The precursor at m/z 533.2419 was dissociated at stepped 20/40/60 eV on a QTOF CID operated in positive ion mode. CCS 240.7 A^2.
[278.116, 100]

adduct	[2M+Na]+
neutral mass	255.1259
formula	C16H17NO2
precursor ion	C32H34N2NaO4+
fragments	278.116 C16H17NNaO2+
